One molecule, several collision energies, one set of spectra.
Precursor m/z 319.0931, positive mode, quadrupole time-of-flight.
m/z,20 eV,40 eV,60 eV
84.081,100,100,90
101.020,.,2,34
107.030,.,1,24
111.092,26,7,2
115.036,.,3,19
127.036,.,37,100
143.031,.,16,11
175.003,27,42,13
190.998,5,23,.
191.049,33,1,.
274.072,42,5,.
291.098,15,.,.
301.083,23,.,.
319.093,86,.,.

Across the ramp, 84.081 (C5H10N+) is the base peak at the low end and 127.036 (C7H5F2+) at the high end.
Q: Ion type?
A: [M+H]+
Q: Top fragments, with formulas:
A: 301.083 C13H15F2N2O2S+; 291.098 C12H17F2N2O2S+; 274.072 C12H14F2NO2S+; 191.049 C6H11N2O3S+; 190.998 C7H5F2O2S+; 175.003 C7H5F2OS+; 127.036 C7H5F2+; 115.036 C6H5F2+
Q: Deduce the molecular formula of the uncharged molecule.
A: C13H16F2N2O3S
Q: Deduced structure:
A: C1(=O)NCCCCC1NS(=O)(=O)c1cc(F)c(C)cc1F
